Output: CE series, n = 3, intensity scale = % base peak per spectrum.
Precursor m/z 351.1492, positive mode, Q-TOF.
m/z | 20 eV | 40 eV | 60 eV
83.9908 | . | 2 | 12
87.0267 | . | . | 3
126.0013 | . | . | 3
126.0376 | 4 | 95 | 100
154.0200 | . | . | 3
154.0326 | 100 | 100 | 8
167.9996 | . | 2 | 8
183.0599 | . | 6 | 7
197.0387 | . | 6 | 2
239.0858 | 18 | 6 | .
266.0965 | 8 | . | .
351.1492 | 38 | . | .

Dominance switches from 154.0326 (C7H8NOS+) to 126.0376 (C6H8NS+) across the collision energy range.
{"adduct": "[M+H]+", "fragments": "239.0858 C11H15N2O2S+; 154.0326 C7H8NOS+; 126.0376 C6H8NS+; 83.9908 C3H2NS+", "formula": "C16H22N4O3S", "smiles": "CCCc1ncc(C(=O)N2CCOCC2c2nnc(C(C)C)o2)s1", "name": "3-[5-(propan-2-yl)-1,3,4-oxadiazol-2-yl]-4-(2-propyl-1,3-thiazole-5-carbonyl)morpholine"}
